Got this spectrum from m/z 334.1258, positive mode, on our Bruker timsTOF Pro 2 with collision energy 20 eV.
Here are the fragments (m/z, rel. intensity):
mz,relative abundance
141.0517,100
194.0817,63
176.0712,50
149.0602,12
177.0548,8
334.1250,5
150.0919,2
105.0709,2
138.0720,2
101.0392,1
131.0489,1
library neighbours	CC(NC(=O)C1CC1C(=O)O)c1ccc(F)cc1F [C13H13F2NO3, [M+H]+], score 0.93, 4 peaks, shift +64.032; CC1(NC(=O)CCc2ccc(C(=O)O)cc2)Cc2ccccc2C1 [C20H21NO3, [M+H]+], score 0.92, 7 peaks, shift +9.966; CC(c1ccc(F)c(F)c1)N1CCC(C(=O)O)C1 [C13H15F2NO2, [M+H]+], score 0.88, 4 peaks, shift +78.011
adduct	[M+H]+
neutral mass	333.1176
candidate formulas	C18H17F2NO3 (+2.6 ppm), C11H25FNO5PS (+3.0 ppm), C17H19NO6 (-8.1 ppm); 62 CHNOPSFCl formulas within 10 ppm
formula	C18H17F2NO3
fragments	194.0817 C10H12NO3+, 177.0548 C10H9O3+, 149.0602 C9H9O2+, 141.0517 C8H7F2+
rdbe	10
smiles	CC(NC(=O)CCc1ccc(C(=O)O)cc1)c1ccc(F)c(F)c1
